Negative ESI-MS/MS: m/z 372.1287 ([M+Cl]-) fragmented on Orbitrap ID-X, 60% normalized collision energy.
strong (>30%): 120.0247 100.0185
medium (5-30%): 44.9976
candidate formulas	C12H22ClF2N7 (-0.1 ppm), C20H20FN3O (+0.8 ppm), C10H21F2N9S (-4.7 ppm); 19 CHNOPSFCl formulas within 5 ppm
formula	C20H20FN3O
smiles	CC1CCCCN1c1ccc(NC(=O)c2ccc(C#N)cc2F)cc1
name	4-cyano-2-fluoro-N-[4-(2-methylpiperidin-1-yl)phenyl]benzamide
